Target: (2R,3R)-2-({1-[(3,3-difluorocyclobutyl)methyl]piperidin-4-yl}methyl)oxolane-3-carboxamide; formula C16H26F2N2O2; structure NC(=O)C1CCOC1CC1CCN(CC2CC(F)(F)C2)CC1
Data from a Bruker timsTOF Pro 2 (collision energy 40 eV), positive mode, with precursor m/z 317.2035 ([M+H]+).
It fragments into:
strong (>30%): 317.203 134.078 300.177 186.110 272.182
medium (5-30%): 114.072 94.066 212.125 188.125 214.141 85.045 160.094 82.066 86.060 166.123 282.167 253.192 148.094 124.112 69.034
